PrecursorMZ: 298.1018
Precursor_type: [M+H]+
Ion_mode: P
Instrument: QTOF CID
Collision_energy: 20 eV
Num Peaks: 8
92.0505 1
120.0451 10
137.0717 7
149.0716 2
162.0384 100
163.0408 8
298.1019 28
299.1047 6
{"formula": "C16H15N3OS", "smiles": "Cc1ncccc1C(=O)NCCc1nc2ccccc2s1", "name": "N-[2-(1,3-benzothiazol-2-yl)ethyl]-2-methylpyridine-3-carboxamide"}
